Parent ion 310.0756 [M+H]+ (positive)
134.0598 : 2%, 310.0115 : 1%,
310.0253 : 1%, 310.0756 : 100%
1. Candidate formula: C15H11N5OS
2. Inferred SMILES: COc1cccc(-c2nnc3sc(-c4cccnc4)nn23)c1
3. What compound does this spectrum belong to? 3-(3-methoxyphenyl)-6-(pyridin-3-yl)[1,2,4]triazolo[3,4-b][1,3,4]thiadiazole
4. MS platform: Orbitrap ID-X
5. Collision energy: NCE 20%
